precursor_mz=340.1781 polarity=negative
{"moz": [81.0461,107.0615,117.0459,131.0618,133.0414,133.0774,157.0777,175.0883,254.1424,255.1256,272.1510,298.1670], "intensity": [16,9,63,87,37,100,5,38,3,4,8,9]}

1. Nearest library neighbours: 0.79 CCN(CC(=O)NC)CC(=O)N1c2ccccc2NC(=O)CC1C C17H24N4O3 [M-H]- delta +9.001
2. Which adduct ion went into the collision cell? [M-H]-
3. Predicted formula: C18H23N5O2
4. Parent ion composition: C18H22N5O2-
5. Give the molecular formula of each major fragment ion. 133.0774 C8H9N2-; 131.0618 C8H7N2-; 117.0459 C7H5N2-
6. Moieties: amide; lactam; secondary amine; benzene ring; pyrazole
7. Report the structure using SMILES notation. Cc1cnn(CCNCC(=O)N2c3ccccc3NC(=O)CC2C)c1
8. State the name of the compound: 4-methyl-5-(2-{[2-(4-methyl-1H-pyrazol-1-yl)ethyl]amino}acetyl)-2,3,4,5-tetrahydro-1H-1,5-benzodiazepin-2-one
9. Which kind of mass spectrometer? Bruker timsTOF Pro 2
10. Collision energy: 40 eV
11. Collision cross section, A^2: 180.3
